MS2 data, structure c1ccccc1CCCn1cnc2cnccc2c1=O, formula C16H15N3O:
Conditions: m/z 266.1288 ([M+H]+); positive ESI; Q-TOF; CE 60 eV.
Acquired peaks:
76.0193:2 78.0351:57 91.0553:92[C7H7+] 92.0376:5 93.0457:73 103.0299:20 105.0457:25 119.0487:14 120.0565:29[C6H6N3+] 121.0403:10 130.0409:11[C7H4N3+] 131.0247:3[C7H3N2O+] 132.0564:5[C7H6N3+] 148.0514:100[C7H6N3O+]
